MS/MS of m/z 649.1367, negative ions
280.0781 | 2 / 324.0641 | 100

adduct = [2M-H]-
formula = C15H16ClNO5
fragments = 324.0641 C15H15ClNO5-
instrument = Bruker timsTOF Pro 2
collision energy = 20 eV
ccs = 234.7
